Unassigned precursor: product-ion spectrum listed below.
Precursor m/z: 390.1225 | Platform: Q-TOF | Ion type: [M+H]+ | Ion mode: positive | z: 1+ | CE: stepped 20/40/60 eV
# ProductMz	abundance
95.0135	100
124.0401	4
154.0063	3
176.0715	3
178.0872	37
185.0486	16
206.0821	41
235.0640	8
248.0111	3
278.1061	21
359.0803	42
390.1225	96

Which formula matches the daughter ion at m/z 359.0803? C18H16ClN2O4+
Candidate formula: C19H20ClN3O4
double_bond_equivalents: 11
SMILES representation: CNC(=O)c1cc(NC(=O)C2CCN(C(=O)c3ccoc3)CC2)ccc1Cl
